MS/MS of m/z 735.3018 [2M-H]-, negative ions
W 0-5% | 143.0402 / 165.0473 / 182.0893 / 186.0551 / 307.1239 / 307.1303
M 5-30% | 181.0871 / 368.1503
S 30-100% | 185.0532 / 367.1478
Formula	C18H22F2N2O4
Rdbe	8
Smiles	Fc1cc(F)c(NC(=O)CC2(C(=O)O)CCCCCC2)cc1NC(C)=O
Instrument	Bruker timsTOF Pro 2
Collision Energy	20/40/60 eV combined
Ccs	253.1
